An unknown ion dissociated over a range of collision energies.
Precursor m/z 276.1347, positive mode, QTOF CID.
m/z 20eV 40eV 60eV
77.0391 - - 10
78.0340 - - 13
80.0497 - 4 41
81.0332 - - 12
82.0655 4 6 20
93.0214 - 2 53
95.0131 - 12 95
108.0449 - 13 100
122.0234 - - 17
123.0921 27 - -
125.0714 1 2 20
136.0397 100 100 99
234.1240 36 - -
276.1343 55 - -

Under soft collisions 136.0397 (C7H6NO2+) leads; under hard collisions 108.0449 (C6H6NO+) leads.
Ion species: [M+H]+. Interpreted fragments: 234.1240 C12H16N3O2+; 136.0397 C7H6NO2+; 125.0714 C6H9N2O+; 123.0921 C7H11N2+; 122.0234 C6H4NO2+; 108.0449 C6H6NO+; 93.0214 C5H3NO+; 82.0655 C5H8N+. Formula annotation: C14H17N3O3. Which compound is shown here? 9-(6-methoxypyridine-3-carbonyl)-3,9-diazabicyclo[4.2.1]nonan-4-one. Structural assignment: COc1ccc(C(=O)N2C3CCC2CC(=O)NC3)cn1.
